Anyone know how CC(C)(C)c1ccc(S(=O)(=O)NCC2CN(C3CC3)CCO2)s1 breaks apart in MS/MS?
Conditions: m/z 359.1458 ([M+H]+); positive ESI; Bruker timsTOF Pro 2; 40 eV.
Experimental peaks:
> 30 %: m/z 126.092,127.058,203.021
5–30 %: m/z 96.082,105.071,106.078,110.097,114.092,128.108,138.092,140.108,219.081
Ion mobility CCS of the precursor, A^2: 192.8
